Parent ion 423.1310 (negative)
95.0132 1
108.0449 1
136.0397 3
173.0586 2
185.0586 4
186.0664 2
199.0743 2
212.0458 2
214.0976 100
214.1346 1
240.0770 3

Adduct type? [M+HCOO]-
neutral_monoisotopic_mass: 378.1328
Which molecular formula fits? C20H18N4O4
Interpreted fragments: 214.0976 C12H12N3O-
From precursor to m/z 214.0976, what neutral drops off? C9H7NO5
Index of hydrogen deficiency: 14
Any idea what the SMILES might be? O=c1c2cc(NC(=O)Nc3ccc4c(c3)OCO4)ccc2nc2n1CCCC2
Any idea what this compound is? 3-(2H-1,3-BENZODIOXOL-5-YL)-1-{11-OXO-6H,7H,8H,9H,11H-PYRIDO[2,1-B]QUINAZOLIN-2-YL}UREA
Which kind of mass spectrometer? Orbitrap ID-X
Energy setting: NCE 60
